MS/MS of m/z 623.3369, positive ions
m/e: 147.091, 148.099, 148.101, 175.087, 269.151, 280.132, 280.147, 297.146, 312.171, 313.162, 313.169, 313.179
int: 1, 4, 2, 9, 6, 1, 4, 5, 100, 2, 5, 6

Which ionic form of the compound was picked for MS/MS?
[2M+H]+
Which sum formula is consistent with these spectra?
C18H21N3O2
Sum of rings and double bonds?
10
Which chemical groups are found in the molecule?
amide, methoxy, benzene ring, pyridine, pyrrolidine
SMILES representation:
n1cc(C(=O)Nc2c(C)cccc2OC)ccc1N1CCCC1
Chemical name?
N-(2-methoxy-6-methylphenyl)-6-(pyrrolidin-1-yl)pyridine-3-carboxamide
Instrument:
Bruker timsTOF Pro 2
Which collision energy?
60 eV
CCS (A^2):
253.4
